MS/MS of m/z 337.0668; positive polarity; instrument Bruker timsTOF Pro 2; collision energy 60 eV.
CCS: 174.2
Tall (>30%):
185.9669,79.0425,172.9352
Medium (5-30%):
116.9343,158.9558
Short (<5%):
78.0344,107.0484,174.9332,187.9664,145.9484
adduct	[M+H]+
formula	C14H17BrN4O
smiles	Cc1cc(N(C)C(=O)c2nn(C(C)C)cc2Br)ccn1
